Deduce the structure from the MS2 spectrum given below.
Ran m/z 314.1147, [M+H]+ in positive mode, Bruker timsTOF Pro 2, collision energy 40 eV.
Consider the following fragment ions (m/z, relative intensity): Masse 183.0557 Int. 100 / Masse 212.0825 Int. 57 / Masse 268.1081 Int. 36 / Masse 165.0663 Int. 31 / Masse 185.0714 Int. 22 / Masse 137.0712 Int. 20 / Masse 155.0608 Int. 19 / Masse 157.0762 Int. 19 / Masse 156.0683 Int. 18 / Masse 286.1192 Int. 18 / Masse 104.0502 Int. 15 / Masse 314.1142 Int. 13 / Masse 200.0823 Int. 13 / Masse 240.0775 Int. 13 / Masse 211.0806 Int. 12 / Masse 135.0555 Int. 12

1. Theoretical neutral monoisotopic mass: 313.1063
2. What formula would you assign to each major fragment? 286.1192 C15H16N3O3+; 268.1081 C15H14N3O2+; 212.0825 C12H10N3O+; 185.0714 C11H9N2O+; 183.0557 C11H7N2O+; 157.0762 C10H9N2+; 156.0683 C10H8N2+; 155.0608 C10H7N2+
3. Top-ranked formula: C16H15N3O4
4. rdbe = 11
5. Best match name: rac-(2R,3S)-3-(2-phenylpyrimidine-5-amido)oxolane-2-carboxylic acid
6. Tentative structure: c1ccccc1-c1ncc(C(=O)NC2CCOC2C(=O)O)cn1
